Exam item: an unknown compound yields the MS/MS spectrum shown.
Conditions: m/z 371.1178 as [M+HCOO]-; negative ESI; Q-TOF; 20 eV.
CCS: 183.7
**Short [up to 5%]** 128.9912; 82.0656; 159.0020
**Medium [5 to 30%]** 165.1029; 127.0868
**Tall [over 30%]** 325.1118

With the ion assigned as [M+HCOO]-, the free molecule has mass 371.1178 - 44.9982 = 326.1196.
Of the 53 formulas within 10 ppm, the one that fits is C16H20ClFN2O2 (-0.4 ppm, RDBE 7).
Fragment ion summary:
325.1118 C16H19ClFN2O2-, loss of formic acid from the adduct (CH2O2)
165.1029 C9H13N2O-, loss of C8H8ClFO3
127.0868 C6H11N2O-, loss of C11H10ClFO3
Suggested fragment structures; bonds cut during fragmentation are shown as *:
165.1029 *CCC(*)NC(C)C(=O)NCC=C
127.0868 *NC(C)C(=O)NCC=C
We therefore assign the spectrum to C=CCNC(=O)C(C)NC1CCOC1c1ccc(Cl)c(F)c1, a compound of formula C16H20ClFN2O2.
